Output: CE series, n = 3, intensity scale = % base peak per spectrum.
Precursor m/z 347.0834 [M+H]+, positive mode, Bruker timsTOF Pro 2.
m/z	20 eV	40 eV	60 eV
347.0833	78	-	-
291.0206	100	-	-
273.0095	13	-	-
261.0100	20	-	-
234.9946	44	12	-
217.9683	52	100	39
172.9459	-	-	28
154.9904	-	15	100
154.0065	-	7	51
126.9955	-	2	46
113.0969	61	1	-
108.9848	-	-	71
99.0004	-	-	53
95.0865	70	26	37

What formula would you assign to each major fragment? 291.0206 C10H12ClN2O4S+; 273.0095 C10H10ClN2O3S+; 261.0100 C9H10ClN2O3S+; 234.9946 C7H8ClN2O3S+; 217.9683 C7H5ClNO3S+; 172.9459 C6H2ClO2S+; 154.0065 C7H5ClNO+; 113.0969 C7H13O+. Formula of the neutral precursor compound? C14H19ClN2O4S. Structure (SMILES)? CC1(C)CC(NC(=O)c2ccc(S(N)(=O)=O)c(Cl)c2)CCO1.
